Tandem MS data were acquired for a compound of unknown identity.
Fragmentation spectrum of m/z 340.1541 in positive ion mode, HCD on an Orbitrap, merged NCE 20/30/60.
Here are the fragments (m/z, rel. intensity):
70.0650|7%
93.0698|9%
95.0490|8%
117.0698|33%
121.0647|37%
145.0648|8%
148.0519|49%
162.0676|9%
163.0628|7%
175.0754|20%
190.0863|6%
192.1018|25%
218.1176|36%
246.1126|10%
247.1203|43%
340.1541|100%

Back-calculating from [M+H]+, 340.1541 - 1.0073 yields a neutral mass of 339.1468 Da.
With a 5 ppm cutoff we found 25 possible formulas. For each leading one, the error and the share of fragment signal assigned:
C20H21NO4 -0.7 ppm, 100%
C15H22ClN5O2 +1.8 ppm, 100%
C14H22N5O3P +2.4 ppm, 100%
C13H18FN7O3 +3.9 ppm, 100%
C17H22FNO5 -4.1 ppm, 100%
Rather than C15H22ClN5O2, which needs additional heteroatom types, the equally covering C20H21NO4 is selected (-0.7 ppm, RDBE 11).
Explained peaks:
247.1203 C14H17NO3+, loss of C6H5O
218.1176 C13H16NO2+, loss of C7H6O2
148.0519 C9H8O2+, loss of C11H14NO2
121.0647 C8H9O+, loss of C12H13NO3
117.0698 C9H9+, loss of C11H13NO4
ID: C1(c2ccc3c(c2)OCO3)CCN(C(=O)C(C)Oc2ccccc2)C1  FORMULA: C20H21NO4
